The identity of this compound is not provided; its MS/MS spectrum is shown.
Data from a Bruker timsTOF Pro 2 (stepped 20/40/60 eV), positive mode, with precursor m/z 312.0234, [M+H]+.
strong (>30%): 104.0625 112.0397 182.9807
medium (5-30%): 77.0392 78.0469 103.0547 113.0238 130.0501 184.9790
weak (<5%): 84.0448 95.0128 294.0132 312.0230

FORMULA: C13H14BrNO3
SMILES: CC(NC(=O)C1CC1C(=O)O)c1cccc(Br)c1
